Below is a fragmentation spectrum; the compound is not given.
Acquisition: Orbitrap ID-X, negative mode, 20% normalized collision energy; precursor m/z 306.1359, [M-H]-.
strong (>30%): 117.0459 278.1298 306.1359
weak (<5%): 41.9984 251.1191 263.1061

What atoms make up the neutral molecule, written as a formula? C17H17N5O
Top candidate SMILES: CC(C)c1ccc(NC(=O)c2cccc(-n3cnnn3)c2)cc1
